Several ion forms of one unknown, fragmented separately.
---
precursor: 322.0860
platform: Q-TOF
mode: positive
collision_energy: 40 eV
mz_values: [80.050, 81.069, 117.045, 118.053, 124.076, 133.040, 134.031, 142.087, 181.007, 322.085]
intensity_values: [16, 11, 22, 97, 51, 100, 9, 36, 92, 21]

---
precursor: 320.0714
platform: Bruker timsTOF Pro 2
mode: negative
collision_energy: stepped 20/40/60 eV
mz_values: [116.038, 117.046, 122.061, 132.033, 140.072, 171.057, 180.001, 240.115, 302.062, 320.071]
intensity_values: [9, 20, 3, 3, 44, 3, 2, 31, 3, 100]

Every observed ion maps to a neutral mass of 321.0787 from 322.0860 as [M+H]+; 321.0787 from 320.0714 as [M-H]-.
{"formula": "C14H15N3O4S", "fragments": "from the [M-H]- precursor, 302.062 C14H12N3O3S-; 140.072 C7H10NO2-; 117.046 C7H5N2-; 116.038 C7H4N2-", "smiles": "O=C(O)C1CC2CCC1N2S(=O)(=O)c1c[nH]c2ncccc12"}
